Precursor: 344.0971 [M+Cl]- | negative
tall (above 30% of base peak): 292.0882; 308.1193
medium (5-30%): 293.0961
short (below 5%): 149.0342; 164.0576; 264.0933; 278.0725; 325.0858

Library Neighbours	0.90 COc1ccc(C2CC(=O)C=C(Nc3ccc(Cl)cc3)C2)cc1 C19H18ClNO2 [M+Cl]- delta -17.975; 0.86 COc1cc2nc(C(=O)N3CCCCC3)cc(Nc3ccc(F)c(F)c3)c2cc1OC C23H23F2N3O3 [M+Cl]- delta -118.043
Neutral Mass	309.1277
Formula	C18H16FN3O
Precursor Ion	C18H16ClFN3O-
Fragments	308.1193 C18H15FN3O-; 293.0961 C17H12FN3O-; 292.0882 C17H11FN3O-; 264.0933 C16H11FN3-
Smiles	c1cc(F)cc2c1c1[nH]c(C(C)(C)C)nc1c1cc[nH]c(=O)c21
Name	Pyridone 6
Instrument	Orbitrap ID-X, MSn scans merged into one pseudo-MS2
Collision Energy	stepped or merged NCE 15/20/40/60
